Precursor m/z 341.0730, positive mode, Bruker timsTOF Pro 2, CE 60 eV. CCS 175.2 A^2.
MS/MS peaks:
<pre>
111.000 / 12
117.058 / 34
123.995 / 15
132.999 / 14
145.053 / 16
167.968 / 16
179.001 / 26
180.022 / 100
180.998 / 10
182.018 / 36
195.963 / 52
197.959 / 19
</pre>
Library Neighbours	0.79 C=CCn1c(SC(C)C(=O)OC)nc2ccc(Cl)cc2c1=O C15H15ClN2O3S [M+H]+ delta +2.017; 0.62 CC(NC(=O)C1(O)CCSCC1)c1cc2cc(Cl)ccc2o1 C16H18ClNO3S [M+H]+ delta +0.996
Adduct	[M+H]+
Candidate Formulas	C15H17ClN2O3S (+2.6 ppm), C21H9FN2O2 (+2.7 ppm), C26H9F (-9.1 ppm); 118 CHNOPSFCl formulas within 10 ppm
Formula	C15H17ClN2O3S
Fragments	195.963 C8H3ClNOS+; 179.001 C8H4ClN2O+
Groups	ester, methoxy, thioether, benzene ring, pyrimidine, aryl chloride
Smiles	CCCn1c(SC(C)C(=O)OC)nc2cc(Cl)ccc2c1=O
